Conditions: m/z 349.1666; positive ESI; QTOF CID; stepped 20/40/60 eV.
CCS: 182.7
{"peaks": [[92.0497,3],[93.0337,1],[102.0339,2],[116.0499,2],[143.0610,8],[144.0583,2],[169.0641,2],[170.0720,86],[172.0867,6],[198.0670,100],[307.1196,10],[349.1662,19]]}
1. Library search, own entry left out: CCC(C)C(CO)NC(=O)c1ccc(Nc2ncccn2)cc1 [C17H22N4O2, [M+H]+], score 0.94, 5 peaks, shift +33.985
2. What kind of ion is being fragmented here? [M+H]+
3. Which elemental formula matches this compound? C20H20N4O2
4. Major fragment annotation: 307.1196 C17H15N4O2+; 198.0670 C11H8N3O+; 172.0867 C10H10N3+; 170.0720 C10H8N3+; 92.0497 C6H6N+
5. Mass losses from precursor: C3H6 (propene) to 307.1196
6. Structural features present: amide, aniline nitrogen, benzene ring, pyrimidine
7. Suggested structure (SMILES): c1(Nc2cccc(C(=O)Nc3cccc(OC(C)C)c3)c2)ncccn1
8. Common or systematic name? N-[3-(propan-2-yloxy)phenyl]-3-[(pyrimidin-2-yl)amino]benzamide
